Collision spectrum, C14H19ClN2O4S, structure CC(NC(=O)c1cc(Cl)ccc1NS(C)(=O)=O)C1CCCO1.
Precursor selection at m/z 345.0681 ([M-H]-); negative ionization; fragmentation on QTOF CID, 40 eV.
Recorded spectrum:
strong (>30%): 126.012 [C6H5ClN-] 267.091 [C13H16ClN2O2-]
medium (5-30%): 125.004 169.017 [C7H6ClN2O-] 345.069 [C14H18ClN2O4S-]
weak (<5%): 151.006 [C7H4ClN2-] 193.016 [C9H6ClN2O-]
